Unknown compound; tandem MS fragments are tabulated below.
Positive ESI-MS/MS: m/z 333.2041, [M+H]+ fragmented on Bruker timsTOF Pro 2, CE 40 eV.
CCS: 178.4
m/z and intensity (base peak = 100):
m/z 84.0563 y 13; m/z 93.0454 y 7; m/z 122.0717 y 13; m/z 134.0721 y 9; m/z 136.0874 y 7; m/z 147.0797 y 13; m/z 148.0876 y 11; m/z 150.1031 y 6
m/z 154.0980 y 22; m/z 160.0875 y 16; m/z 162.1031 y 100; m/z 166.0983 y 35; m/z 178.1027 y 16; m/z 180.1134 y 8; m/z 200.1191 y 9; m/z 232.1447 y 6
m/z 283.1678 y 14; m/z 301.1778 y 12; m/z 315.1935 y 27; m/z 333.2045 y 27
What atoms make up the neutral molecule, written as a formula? C16H24N6O2. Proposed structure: COCc1nc(C)cc(NCC2CC(c3nncn3C)CC2O)n1.
